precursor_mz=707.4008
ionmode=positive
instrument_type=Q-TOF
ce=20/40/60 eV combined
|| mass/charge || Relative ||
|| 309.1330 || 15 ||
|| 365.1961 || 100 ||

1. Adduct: [2M+Na]+
2. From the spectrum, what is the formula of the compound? C19H26N4O2
3. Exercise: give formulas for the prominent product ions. 309.1330 C15H18N4NaO2+
4. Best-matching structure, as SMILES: CC(C)(C)n1cc(C(=O)N2CCc3cc(OCCC)ccc3C2)nn1
